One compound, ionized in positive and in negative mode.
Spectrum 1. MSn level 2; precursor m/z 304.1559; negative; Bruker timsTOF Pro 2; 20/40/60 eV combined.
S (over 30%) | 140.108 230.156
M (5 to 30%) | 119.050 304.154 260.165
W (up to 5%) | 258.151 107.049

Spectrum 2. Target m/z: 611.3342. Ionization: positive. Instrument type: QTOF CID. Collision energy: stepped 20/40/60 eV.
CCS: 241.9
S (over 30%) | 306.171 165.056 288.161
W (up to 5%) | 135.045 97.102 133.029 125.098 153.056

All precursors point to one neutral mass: 305.1632 from 304.1559 as [M-H]-; 305.1635 from 611.3342 as [2M+H]+.
FORMULA: C17H23NO4
FRAGMENTS: from the [M-H]- precursor, 260.165 C16H22NO2-; 230.156 C15H20NO-; 140.108 C8H14NO-; 119.050 C8H7O-
NAME: 2-methoxy-5-{[(3-methylcyclohexyl)formamido]methyl}benzoic acid
SMILES: COc1ccc(CNC(=O)C2CCCC(C)C2)cc1C(=O)O
